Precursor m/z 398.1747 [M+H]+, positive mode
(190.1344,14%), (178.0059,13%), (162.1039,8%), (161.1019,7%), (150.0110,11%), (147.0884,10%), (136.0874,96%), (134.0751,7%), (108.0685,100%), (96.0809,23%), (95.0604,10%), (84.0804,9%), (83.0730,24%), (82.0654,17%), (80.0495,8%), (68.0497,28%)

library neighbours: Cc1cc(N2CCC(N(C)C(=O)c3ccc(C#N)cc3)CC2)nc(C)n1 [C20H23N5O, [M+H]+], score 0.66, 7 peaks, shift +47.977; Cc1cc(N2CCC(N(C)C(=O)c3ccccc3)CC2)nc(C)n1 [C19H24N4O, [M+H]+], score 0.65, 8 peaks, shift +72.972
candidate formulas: C21H24ClN5O (+1.2 ppm), C11H21F6N7O2 (+3.4 ppm), C14H27N3O10 (-5.6 ppm), C17H26F3NO6 (-9.6 ppm); 101 CHNOPSFCl formulas within 10 ppm
formula: C21H24ClN5O
fragments: 136.0874 C7H10N3+, 108.0685 C6H8N2+, 68.0497 C4H6N+
diagnostic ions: 84.0804 = tetrahydropyridinium (piperidine type)
groups: amide; tertiary amine; benzene ring; indole; piperidine; pyrimidine; aryl chloride
smiles: Cc1cc(CN2CCC(N(C)C(=O)c3[nH]c4ccccc4c3Cl)CC2)ncn1
instrument: Bruker timsTOF Pro 2
collision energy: 60 eV
ccs: 199.7
